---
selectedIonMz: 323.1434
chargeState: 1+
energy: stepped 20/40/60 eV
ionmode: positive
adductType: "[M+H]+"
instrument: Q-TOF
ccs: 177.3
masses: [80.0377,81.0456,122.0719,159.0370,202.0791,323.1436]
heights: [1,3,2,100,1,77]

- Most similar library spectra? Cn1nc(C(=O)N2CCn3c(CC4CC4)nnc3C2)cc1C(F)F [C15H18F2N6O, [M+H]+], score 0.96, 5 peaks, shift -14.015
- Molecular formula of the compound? C14H16F2N6O
- For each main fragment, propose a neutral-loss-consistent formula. 159.0370 C6H5F2N2O+
- Detected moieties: amide; pyrazole
- Structure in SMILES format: Cn1nc(C(=O)N2CCn3c(nnc3C3CC3)C2)cc1C(F)F
